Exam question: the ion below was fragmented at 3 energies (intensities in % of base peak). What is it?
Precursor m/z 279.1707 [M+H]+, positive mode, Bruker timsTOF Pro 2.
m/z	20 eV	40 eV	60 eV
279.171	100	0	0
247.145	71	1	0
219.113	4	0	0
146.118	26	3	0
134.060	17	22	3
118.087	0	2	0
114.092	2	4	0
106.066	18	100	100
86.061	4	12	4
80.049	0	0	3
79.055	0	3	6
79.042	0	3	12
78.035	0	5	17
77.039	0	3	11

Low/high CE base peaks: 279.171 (C15H23N2O3+) / 106.066 (C7H8N+).
1. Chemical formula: C15H22N2O3
2. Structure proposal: COCCC1COCCN1C(=O)C(C)c1cccnc1
